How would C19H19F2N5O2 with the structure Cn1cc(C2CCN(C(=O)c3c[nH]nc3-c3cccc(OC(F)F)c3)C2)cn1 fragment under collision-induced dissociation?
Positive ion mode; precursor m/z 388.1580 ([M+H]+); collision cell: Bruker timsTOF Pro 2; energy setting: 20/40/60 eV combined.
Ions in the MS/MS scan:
237.048 45
251.094 38
291.125 24
320.151 28
368.152 100
388.159 95
